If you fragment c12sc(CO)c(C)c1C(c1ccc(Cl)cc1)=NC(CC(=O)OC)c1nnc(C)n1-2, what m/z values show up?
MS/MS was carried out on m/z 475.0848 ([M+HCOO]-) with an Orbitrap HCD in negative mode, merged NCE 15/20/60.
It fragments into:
intense (over 30%): 44.9977
moderate (5 to 30%): 429.0785 369.0584
faint (up to 5%): 339.0480
